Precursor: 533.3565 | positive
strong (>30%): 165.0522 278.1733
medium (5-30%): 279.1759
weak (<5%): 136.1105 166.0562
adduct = [2M+Na]+
formula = C14H25NO3
fragments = 278.1733 C14H25NNaO3+; 165.0522 C7H10NaO3+; 136.1105 C7H15NNa+
groups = carboxylic acid; amide; pyrrolidine
smiles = CC(C)C1CCCN1C(=O)CC(C)(C)CC(=O)O
instrument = Bruker timsTOF Pro 2
collision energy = 60 eV
ccs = 233.5
